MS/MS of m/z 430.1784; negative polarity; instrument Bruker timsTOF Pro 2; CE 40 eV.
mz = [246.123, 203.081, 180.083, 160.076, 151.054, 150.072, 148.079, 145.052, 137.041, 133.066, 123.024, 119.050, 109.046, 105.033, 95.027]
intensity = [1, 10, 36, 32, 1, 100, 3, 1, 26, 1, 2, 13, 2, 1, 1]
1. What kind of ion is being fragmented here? [M+HCOO]-
2. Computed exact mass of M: 385.1802
3. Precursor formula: C22H25FN3O5-
4. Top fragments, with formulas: 180.083 C10H11FNO-; 160.076 C10H10NO-; 150.072 C9H9FN-
5. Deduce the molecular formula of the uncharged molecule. C21H24FN3O3
6. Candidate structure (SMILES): O=C(NCc1ccnc(OCC2CC2)c1)N1CCOC(c2ccc(F)cc2)C1
